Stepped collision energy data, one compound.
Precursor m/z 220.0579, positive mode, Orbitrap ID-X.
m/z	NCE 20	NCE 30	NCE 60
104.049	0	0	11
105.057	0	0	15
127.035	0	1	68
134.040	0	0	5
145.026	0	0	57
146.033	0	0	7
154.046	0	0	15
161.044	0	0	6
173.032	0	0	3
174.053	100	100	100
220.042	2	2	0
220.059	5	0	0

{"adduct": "[M+H]+", "fragments": "174.053 C8H7F3N+, 154.046 C8H6F2N+, 145.026 C7H4F3+, 127.035 C7H5F2+, 105.057 C7H7N+, 104.049 C7H6N+", "formula": "C9H8F3NO2", "smiles": "O=C(O)CNc1cccc(C(F)(F)F)c1"}
